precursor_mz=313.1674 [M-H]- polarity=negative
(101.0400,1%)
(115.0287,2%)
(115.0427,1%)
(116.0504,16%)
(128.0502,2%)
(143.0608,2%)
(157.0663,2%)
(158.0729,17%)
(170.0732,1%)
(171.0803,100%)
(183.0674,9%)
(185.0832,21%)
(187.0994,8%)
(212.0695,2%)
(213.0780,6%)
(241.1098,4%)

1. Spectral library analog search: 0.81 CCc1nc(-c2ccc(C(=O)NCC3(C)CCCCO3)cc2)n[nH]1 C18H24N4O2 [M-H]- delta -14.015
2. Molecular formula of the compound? C17H22N4O2
3. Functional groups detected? amide, alcohol, benzene ring
4. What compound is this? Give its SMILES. Cc1nc(-c2cccc(CNC(=O)C3CCC(O)CC3)c2)n[nH]1
5. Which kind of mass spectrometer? Bruker timsTOF Pro 2
6. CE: 60 eV
7. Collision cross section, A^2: 189.0
